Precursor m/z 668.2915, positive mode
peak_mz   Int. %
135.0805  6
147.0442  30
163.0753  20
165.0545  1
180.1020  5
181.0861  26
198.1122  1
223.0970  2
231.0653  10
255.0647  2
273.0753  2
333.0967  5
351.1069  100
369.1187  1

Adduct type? [M+NH4]+
Which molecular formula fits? C32H42O14
Annotated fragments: 351.1069 C17H19O8+; 333.0967 C17H17O7+; 231.0653 C13H11O4+; 181.0861 C10H13O3+; 163.0753 C10H11O2+; 147.0442 C9H7O2+; 135.0805 C9H11O+
Any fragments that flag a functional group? 147.0442 = coumaroyl acylium
Suggested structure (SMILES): CC(=O)OCC1(O)CCC2C(COC3OC(CO)C(O)C(O)C3OC(=O)C=Cc3ccc(O)cc3)=COC(OC(=O)CC(C)C)C21
MS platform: Orbitrap ID-X
Energy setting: 20% (normalized)
